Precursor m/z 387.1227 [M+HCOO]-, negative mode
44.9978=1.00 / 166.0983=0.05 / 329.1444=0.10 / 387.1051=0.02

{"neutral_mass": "342.1249", "formula": "C15H22N2O5S", "smiles": "N1(C2CN(S(=O)(=O)c3ccccc3OC)CC2O)CCOCC1", "instrument": "Orbitrap ID-X, MSn scans merged into one pseudo-MS2", "collision_energy": "stepped or merged NCE 15/20/40/60"}
